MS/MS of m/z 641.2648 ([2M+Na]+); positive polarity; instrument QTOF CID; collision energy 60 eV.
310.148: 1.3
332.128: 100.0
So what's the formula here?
C16H20FNO4
